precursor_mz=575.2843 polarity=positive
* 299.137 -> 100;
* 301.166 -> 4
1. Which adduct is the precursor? [2M+Na]+
2. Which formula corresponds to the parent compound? C15H20N2O3
3. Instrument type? Bruker timsTOF Pro 2
4. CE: 40 eV
5. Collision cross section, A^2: 234.2
